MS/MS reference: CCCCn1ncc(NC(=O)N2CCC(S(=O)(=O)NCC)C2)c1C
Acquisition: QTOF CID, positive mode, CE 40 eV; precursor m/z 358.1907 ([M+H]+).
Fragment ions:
above 30% of base peak: 124.0509 [C5H6N3O+]	180.1136 [C9H14N3O+] | 5-30%: 70.0659 [C4H8N+]	179.0849 [C6H15N2O2S+] | below 5%: 81.0452 [C4H5N2+]	98.0968	134.0277 [C4H8NO2S+]	141.1031
